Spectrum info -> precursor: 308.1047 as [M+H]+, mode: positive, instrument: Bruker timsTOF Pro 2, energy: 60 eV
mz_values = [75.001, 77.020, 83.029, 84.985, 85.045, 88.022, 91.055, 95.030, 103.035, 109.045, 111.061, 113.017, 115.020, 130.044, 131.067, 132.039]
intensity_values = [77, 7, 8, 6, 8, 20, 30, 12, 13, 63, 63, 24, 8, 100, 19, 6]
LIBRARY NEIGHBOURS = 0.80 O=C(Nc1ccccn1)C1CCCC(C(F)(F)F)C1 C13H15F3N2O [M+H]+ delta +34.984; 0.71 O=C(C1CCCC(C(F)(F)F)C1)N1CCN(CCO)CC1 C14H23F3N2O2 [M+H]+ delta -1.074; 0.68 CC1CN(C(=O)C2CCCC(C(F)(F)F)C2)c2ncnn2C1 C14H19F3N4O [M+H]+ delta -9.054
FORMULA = C12H16F3N3OS
FRAGMENTS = 131.067 C7H9F2+; 130.044 C4H8N3S+; 113.017 C4H5N2S+; 111.061 C7H8F+; 109.045 C7H6F+; 103.035 C5H5F2+; 91.055 C7H7+; 85.045 C5H6F+
SMILES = C1CCC(C(F)(F)F)CC1C(=O)Nc1nnc(CC)s1
